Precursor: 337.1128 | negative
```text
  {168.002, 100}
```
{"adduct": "[M-H]-", "neutral_mass": "338.1197", "candidate_formulas": "C17H20ClFN2O2 (+1.0 ppm), C14H24Cl2F4 (+2.8 ppm), C12H21Cl2FN6 (+3.5 ppm), C23H15FN2 (-5.5 ppm); 67 CHNOPSFCl formulas within 10 ppm", "formula": "C17H20ClFN2O2", "fragments": "168.002 C8H4ClFN-", "smiles": "CC1(C)CC(NC(=O)c2[nH]c3ccc(F)cc3c2Cl)C(C)(C)O1", "instrument": "Bruker timsTOF Pro 2", "collision_energy": "60 eV", "ccs": "184.3"}
